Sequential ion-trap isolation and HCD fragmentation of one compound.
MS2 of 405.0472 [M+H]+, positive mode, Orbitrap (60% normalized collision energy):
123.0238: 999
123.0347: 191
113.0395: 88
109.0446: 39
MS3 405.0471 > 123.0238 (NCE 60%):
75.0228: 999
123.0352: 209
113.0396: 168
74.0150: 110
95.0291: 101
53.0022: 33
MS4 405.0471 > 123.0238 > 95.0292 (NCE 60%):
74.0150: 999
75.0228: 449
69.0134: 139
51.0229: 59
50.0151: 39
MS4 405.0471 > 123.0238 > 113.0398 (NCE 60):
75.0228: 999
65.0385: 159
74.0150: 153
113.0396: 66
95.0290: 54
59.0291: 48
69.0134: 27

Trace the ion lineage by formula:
C19H15ClFN2O3S+ -(C12H11ClN2O2S)-> C7H4FO+ -(CO)-> C6H4F+
{"formula": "C19H14ClFN2O3S", "smiles": "COc1ccc(-n2ccnc(SCC(=O)c3ccc(F)cc3)c2=O)cc1Cl"}
